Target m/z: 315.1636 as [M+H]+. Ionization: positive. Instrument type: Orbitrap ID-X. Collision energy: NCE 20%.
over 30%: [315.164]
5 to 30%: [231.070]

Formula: C17H22N4S
Groups: thioether, benzene ring, indole
Smiles: CCCCCCSc1nnc2c(n1)[nH]c1ccc(CC)cc12
